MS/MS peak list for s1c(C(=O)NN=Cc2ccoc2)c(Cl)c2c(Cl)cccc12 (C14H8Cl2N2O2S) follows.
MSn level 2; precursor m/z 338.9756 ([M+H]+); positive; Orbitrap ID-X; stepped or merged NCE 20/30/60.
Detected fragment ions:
{228.9277, 100} [C9H3Cl2OS+]
{94.0284, 71} [C5H4NO+]
{338.9756, 35} [C14H9Cl2N2O2S+]
{200.9325, 28} [C8H3Cl2S+]
{66.0335, 19} [C4H4N+]
{137.0344, 9} [C6H5N2O2+]
{53.0384, 5}
{227.9438, 5} [C9H4Cl2NS+]
{182.9664, 5}
{167.9793, 4} [C8H5ClS+]
{202.9484, 3} [C8H5Cl2S+]
{156.9604, 3}
{165.9636, 3} [C8H3ClS+]
{169.9588, 3}
